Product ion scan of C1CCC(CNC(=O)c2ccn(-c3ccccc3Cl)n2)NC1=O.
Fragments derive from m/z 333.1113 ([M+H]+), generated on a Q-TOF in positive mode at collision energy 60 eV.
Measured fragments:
205.0173,72  170.0493,5  169.0522,2  150.0115,11  142.0534,100  141.0459,13  138.0117,3  123.0003,4  115.0423,20  114.0348,18  111.0002,10  75.0239,3
Ion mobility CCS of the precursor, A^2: 183.6
